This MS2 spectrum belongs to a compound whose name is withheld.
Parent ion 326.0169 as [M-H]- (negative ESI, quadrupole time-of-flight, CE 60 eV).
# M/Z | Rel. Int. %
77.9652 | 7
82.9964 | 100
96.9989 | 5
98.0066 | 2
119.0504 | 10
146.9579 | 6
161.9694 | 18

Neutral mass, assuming [M-H]-: 326.0169 + 1.0073 = 327.0242 Da.
Mass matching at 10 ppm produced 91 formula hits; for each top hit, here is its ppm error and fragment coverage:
C10H14FNO6S2 -1.5 ppm, 100%
C7H12F3NO8S +1.8 ppm, 100%
C13H13NO5S2 +2.0 ppm, 100%
Equal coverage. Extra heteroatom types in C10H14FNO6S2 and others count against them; C13H13NO5S2 stands (+2.0 ppm, RDBE 8).
Working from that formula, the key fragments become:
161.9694 C4H4NO2S2-, loss of C9H8O3
146.9579 C4H3O2S2-, loss of C9H9NO3
119.0504 C8H7O-, loss of C5H5NO4S2
82.9964 C4H3S-, loss of C9H9NO5S
77.9652 NO2S-, loss of C13H12O3S
Parts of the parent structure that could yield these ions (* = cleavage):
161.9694 *NS(=O)(=O)c1ccsc1
146.9579 *S(=O)(=O)c1ccsc1
119.0504 *C(*)Cc1ccc(O)cc1
82.9964 *c1ccsc1
On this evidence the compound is (2R)-3-(4-hydroxyphenyl)-2-(thiophene-3-sulfonamido)propanoic acid (C13H13NO5S2), SMILES O=C(O)C(Cc1ccc(O)cc1)NS(=O)(=O)c1ccsc1.
Can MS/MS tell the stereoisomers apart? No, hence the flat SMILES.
